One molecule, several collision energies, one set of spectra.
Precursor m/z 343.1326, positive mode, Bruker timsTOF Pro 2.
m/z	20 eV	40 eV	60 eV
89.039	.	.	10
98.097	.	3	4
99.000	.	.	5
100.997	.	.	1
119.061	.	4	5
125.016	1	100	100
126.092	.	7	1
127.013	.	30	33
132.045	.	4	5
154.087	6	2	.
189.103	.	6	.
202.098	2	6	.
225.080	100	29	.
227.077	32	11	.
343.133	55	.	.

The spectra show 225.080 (C11H14ClN2O+) as the strongest signal at low energy, with 125.016 (C7H6Cl+) taking its place at high energy.
adduct: [M+H]+
formula: C18H19ClN4O
smiles: c1cc(CNC(=O)NCCCn2cnc3ccccc32)ccc1Cl
